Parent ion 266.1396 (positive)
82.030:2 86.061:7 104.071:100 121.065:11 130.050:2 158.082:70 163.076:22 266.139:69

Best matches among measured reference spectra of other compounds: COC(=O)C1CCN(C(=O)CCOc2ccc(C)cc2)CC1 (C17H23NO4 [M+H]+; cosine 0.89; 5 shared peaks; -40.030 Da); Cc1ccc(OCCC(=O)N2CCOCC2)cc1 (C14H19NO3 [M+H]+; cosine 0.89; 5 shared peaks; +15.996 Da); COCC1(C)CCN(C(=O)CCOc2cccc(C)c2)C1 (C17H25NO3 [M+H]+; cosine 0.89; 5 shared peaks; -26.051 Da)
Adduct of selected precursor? [M+H]+
Which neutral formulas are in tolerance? C7H16F5N5 (-1.0 ppm), C14H19NO4 (+3.5 ppm), C12H16FN5O (-5.9 ppm); 14 CHNOPSFCl formulas within 10 ppm
What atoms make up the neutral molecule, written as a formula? C14H19NO4
Determine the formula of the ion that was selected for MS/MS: C14H20NO4+
For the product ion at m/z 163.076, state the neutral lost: C4H9NO2
SMILES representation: Cc1cccc(OCCC(=O)N2CC(O)(CO)C2)c1
Instrument: Bruker timsTOF Pro 2
Collision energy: 20 eV
